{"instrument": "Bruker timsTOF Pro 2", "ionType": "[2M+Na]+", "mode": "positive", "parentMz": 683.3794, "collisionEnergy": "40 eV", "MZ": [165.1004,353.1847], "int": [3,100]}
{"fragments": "353.1847 C19H26N2NaO3+", "formula": "C19H26N2O3", "rdbe": "8", "smiles": "CN(C)C(=O)C1CCCN1C(=O)COc1ccc2c(c1)CCCC2"}
